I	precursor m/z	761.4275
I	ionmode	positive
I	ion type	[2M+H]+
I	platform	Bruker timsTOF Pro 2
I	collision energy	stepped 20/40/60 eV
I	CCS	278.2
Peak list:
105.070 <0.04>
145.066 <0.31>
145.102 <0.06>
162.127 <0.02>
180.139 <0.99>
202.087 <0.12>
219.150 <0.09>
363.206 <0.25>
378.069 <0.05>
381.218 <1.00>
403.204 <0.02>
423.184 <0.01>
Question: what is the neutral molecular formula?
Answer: C23H28N2O3
Question: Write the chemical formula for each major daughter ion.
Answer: 381.218 C23H29N2O3+, 363.206 C23H27N2O2+, 219.150 C13H19N2O+, 202.087 C12H12NO2+, 180.139 C11H18NO+, 145.102 C11H13+, 145.066 C10H9O+, 105.070 C8H9+
Question: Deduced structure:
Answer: Cc1ccc(CC(CO)CNC(=O)CNC(=O)c2ccc3c(c2)CCC3)cc1
